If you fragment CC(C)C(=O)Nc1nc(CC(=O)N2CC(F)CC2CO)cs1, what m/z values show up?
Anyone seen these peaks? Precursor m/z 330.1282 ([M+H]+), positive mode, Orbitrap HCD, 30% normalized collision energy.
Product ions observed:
strong (>30%): 102.0710 [C5H9FN+] 312.1175 [C14H19FN3O2S+] 242.0749
medium (5-30%): 183.0586 [C8H11N2OS+] 159.0223 229.0643 83.0487 [C5H7O+] 120.0819 [C5H11FNO+] 175.0075 175.0507
